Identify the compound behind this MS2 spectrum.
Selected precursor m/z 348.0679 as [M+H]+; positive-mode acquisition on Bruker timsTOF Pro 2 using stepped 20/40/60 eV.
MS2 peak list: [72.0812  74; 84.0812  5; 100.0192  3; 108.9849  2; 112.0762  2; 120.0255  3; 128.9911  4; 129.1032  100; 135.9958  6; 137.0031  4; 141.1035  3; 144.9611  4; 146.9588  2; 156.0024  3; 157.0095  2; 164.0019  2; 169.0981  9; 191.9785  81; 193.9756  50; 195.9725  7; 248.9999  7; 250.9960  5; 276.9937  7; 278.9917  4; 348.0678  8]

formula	C14H16Cl2FN3O2
name	2-[(2,4-dichloro-6-fluorophenyl)amino]-N-[2-oxo-2-(pyrrolidin-1-yl)ethyl]acetamide
smiles	O=C(CNc1c(F)cc(Cl)cc1Cl)NCC(=O)N1CCCC1
